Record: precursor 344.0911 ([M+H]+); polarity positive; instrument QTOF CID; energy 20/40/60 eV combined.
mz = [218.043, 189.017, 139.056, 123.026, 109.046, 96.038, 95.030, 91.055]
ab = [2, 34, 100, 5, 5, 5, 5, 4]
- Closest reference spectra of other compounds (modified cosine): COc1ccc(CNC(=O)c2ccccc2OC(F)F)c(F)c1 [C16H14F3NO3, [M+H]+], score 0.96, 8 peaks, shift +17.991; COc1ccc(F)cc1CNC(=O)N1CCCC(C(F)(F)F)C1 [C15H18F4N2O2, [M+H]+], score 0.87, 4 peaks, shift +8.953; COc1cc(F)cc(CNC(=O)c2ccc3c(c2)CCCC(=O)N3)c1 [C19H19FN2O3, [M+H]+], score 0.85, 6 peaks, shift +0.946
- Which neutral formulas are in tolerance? C9H19ClF4N3O2P (-0.4 ppm), C21H13NO4 (-1.8 ppm), C16H13F4NO3 (+1.9 ppm), C12H15FN5O4P (-2.2 ppm), C14H19ClN3O3P (-4.2 ppm); 88 CHNOPSFCl formulas within 10 ppm
- Formula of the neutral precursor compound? C16H13F4NO3
- 2D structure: C(NC(=O)c1ccccc1OC(F)(F)F)c1ccc(OC)cc1F
